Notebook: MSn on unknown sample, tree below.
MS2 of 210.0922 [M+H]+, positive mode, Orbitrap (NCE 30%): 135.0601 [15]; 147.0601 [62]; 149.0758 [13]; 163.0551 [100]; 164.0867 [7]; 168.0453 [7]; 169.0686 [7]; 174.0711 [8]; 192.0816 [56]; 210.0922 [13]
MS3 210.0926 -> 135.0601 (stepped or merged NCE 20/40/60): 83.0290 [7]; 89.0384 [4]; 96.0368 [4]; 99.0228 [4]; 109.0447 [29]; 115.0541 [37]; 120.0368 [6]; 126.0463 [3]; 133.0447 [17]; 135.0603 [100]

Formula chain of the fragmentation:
C11H13FNO2+ -(C2H5NO2)-> C9H8F+
Formula:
C11H12FNO2
Structure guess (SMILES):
O=C(O)C1CNCC1c1cccc(F)c1
